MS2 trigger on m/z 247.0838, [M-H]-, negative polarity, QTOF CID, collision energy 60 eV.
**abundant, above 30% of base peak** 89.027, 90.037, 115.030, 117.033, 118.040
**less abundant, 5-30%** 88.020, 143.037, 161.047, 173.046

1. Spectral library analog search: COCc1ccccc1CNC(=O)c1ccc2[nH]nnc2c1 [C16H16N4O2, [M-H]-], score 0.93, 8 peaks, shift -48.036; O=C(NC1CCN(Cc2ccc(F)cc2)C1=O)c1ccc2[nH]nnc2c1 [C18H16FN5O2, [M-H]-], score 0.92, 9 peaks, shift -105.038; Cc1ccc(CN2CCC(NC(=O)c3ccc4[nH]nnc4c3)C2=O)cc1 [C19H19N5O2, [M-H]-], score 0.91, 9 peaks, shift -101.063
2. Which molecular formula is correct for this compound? C11H12N4O3
3. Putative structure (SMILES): CC(CNC(=O)c1ccc2[nH]nnc2c1)C(=O)O
